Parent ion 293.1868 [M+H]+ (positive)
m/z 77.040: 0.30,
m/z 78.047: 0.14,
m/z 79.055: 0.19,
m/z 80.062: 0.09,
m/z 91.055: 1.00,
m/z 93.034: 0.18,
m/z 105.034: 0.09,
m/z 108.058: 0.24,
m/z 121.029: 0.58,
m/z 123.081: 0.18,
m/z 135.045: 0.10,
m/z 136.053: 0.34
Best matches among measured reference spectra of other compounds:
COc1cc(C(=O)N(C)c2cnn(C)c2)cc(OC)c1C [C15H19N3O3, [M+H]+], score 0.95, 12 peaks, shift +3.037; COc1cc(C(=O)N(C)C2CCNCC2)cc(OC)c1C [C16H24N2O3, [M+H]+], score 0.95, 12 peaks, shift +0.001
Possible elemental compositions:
C9H24N8OS (+0.5 ppm), C14H29O4P (-2.8 ppm), C16H24N2O3 (+2.8 ppm), C10H25N6O2P (+6.4 ppm); 14 CHNOPSFCl formulas within 10 ppm
Anyone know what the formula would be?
C16H24N2O3
Are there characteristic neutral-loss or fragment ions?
135.045 = methylenedioxybenzyl or methoxybenzoyl; 105.034 = benzoyl; 77.040 = phenyl
Functional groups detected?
amide, methoxy, secondary amine, benzene ring, pyrrolidine
SMILES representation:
CNCC1CCN(C(=O)c2cc(OC)c(C)c(OC)c2)C1
MS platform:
Bruker timsTOF Pro 2
Energy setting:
60 eV
CCS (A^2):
174.0
